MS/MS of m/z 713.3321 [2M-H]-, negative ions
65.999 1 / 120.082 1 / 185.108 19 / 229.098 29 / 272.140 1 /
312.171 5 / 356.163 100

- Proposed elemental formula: C19H23N3O4
- Main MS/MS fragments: 356.163 C19H22N3O4-, 312.171 C18H22N3O2-, 185.108 C12H13N2-
- Assigned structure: Cc1ccc(C)c(-n2ncc(C(=O)N3CCOC(CC(=O)O)C3)c2C)c1
- Instrument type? Bruker timsTOF Pro 2
- Collision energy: 20/40/60 eV combined
- Collision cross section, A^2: 259.4
